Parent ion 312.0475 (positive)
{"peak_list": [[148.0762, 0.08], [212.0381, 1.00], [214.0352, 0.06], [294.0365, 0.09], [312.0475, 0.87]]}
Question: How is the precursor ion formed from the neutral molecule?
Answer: [M+H]+
Question: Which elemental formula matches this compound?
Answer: C12H13N3O3S2
Question: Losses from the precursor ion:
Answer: H2O (water) to 294.0365
Question: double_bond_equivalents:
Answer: 8
Question: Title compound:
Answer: 4-(dimethylsulfamoyl)-N-(1,3-thiazol-2-yl)benzamide
Question: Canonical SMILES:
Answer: CN(C)S(=O)(=O)c1ccc(C(=O)Nc2nccs2)cc1
Question: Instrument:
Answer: Bruker timsTOF Pro 2
Question: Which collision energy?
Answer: 20 eV
Question: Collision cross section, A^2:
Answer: 174.2
